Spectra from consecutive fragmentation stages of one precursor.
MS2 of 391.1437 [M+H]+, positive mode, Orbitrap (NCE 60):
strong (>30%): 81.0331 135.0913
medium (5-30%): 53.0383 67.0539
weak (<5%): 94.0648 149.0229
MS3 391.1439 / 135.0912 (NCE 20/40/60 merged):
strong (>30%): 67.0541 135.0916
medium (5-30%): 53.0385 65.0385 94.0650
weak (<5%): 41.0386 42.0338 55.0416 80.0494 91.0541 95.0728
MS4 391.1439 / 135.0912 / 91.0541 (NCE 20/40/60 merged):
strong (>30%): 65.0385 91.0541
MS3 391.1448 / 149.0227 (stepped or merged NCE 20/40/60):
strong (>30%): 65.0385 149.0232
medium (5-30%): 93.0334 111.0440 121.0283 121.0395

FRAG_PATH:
C18H23N4O4S+, minus C10H12N2O4S gives C8H11N2+, minus CH4N2 gives C7H7+
Determine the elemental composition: C18H22N4O4S. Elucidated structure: Cc1noc(C)c1S(=O)(=O)N(Cc1ccco1)Cc1nn(C)c2c1CCC2.
